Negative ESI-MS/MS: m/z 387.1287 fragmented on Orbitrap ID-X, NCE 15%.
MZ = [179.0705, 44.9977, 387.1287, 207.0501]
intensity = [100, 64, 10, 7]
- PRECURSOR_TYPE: [M+HCOO]-
- Formulas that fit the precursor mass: C15H25F3OS2 (+1.8 ppm), C10H20F6N4S (-2.3 ppm), C16H22O8 (-2.8 ppm), C10H18ClF3N8 (+2.9 ppm), C8H14F4N10O (+4.9 ppm); 36 CHNOPSFCl formulas within 5 ppm
- Formula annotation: C16H22O8
- Name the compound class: Organic oxygen compounds / Organooxygen compounds
- Candidate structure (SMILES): CCC(=O)c1ccc(OC2OC(CO)C(O)C(O)C2O)c(OC)c1
- Name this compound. Praeroside
